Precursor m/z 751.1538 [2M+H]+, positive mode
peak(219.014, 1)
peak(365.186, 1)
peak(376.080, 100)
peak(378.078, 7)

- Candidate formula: C14H18FN3O4S2
- Can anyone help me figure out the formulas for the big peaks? 376.080 C14H19FN3O4S2+
- Which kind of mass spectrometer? Bruker timsTOF Pro 2
- Energy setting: 40 eV
- Collision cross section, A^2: 258.4
